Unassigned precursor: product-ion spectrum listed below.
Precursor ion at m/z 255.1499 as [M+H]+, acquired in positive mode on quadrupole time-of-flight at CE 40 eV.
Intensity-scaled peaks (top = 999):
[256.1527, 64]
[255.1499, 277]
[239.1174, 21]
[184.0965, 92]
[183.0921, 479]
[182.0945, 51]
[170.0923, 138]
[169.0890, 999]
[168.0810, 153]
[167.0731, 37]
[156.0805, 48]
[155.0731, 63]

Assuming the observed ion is [M+H]+, M is 255.1499 - 1.0073 = 254.1426 Da.
Elemental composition C16H18N2O (+2.8 ppm, RDBE 9), picked from 13 formulas within 10 ppm.
Subformula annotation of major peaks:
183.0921 C12H11N2+, loss of C4H8O
169.0890 C12H11N+, loss of C4H8NO
168.0810 C12H10N+, loss of C4H9NO
167.0731 C12H9N+, loss of C4H10NO
156.0805 C11H10N+, loss of C5H9NO
155.0731 C11H9N+, loss of C5H10NO
Formula C16H18N2O - structure CC(C)C(=O)NCc1ccc(-c2cccnc2)cc1.
